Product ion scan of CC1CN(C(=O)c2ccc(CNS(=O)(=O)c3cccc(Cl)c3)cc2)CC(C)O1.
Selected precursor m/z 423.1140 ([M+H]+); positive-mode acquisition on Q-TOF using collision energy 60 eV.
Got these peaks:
77.039=235,104.050=861,105.034=39,
132.045=1000
CCS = 197.2
